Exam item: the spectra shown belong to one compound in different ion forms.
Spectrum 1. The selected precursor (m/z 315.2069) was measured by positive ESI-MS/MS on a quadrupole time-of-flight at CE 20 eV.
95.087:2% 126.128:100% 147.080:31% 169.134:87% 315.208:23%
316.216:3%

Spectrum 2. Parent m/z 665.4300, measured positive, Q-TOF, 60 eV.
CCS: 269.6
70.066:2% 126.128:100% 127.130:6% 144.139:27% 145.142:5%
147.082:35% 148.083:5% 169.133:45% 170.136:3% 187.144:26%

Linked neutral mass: 332.2102 from 315.2069 as [M+H-H2O]+, 332.2114 from 665.4300 as [2M+H]+
- what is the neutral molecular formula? C19H28N2O3
- Assigned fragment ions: from the [M+H-H2O]+ precursor, 169.134 C9H17N2O+, 147.080 C10H11O+, 126.128 C8H16N+
- 2D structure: COc1cccc2c1CCC2NC(=O)N1CC(C)(C)OC(C)(C)C1
